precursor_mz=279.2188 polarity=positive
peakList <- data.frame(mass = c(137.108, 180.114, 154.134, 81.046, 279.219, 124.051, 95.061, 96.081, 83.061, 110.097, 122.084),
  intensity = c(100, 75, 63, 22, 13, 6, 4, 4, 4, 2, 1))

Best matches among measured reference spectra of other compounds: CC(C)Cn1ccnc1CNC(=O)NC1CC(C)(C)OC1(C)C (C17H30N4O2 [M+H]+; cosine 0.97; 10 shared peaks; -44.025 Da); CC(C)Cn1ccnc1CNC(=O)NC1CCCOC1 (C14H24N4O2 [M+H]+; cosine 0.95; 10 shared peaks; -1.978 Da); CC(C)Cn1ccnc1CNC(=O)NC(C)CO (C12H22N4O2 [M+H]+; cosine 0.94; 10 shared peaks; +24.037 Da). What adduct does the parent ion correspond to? [M+H]+. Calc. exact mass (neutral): 278.2107. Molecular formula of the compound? C15H26N4O. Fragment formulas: 180.114 C9H14N3O+; 154.134 C8H16N3+; 137.108 C8H13N2+; 124.051 C5H6N3O+; 96.081 C6H10N+; 95.061 C5H7N2+; 83.061 C4H7N2+; 81.046 C4H5N2+. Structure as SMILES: c1(CNC(=O)NC2CCCC2C)nccn1CC(C)C. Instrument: Bruker timsTOF Pro 2. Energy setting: stepped 20/40/60 eV. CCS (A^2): 173.5.
